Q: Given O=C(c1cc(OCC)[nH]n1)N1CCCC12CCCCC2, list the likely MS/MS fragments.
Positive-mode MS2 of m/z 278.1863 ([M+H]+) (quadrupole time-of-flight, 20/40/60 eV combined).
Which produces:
strong (>30%): 111.019 [C4H3N2O2+] 139.051 [C6H7N2O2+] 278.187 [C15H24N3O2+]
medium (5-30%): 79.054 [C6H7+] 81.070 [C6H9+] 123.117 [C9H15+] 156.077 [C6H10N3O2+] 168.077 [C7H10N3O2+]
weak (<5%): 67.054 [C5H7+] 140.144 [C9H18N+] 260.176 [C15H22N3O+]
Collision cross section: 166.8
